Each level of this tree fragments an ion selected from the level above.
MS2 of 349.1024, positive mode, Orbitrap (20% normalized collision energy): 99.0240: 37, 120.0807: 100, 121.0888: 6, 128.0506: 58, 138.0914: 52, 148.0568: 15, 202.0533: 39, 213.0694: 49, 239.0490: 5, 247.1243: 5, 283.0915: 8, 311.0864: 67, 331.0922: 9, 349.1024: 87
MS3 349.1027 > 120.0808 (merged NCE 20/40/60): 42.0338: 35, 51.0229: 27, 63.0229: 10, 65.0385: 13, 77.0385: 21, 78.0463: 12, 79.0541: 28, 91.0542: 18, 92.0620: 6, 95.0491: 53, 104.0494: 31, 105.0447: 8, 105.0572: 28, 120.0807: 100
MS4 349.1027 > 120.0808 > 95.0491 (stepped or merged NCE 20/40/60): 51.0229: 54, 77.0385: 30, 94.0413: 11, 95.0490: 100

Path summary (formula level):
C14H19F2N2O4S+ -(C6H9F2NO4S)-> C8H10N+
So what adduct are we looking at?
[M+H]+
Which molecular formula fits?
C14H18F2N2O4S
Structure, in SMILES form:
CN(C)c1cccc(S(=O)(=O)N2CCC(F)(F)C(C(=O)O)C2)c1
